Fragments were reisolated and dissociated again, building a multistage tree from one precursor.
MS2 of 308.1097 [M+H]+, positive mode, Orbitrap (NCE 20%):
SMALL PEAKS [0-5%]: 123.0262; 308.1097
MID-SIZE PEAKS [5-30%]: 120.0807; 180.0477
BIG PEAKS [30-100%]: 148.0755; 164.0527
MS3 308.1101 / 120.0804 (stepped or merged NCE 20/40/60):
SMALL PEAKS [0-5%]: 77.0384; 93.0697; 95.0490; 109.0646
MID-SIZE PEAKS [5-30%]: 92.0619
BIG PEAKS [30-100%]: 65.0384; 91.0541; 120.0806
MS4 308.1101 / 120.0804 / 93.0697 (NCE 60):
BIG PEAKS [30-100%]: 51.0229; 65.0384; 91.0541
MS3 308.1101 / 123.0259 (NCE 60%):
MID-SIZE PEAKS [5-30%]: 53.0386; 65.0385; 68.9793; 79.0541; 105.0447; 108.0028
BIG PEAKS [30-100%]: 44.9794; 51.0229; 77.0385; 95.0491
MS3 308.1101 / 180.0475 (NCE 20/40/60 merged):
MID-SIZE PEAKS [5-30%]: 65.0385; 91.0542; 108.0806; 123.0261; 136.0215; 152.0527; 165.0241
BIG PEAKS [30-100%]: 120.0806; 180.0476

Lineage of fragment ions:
C19H18NOS+, minus C11H8OS gives C8H10N+, minus CHN gives C7H9+
C19H18NOS+, minus C10H8 gives C9H10NOS+
- Neutral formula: C19H17NOS
- Which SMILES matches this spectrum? Cc1cccc(N(C)C(=S)Oc2ccc3ccccc3c2)c1
- Substance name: tolnaftate
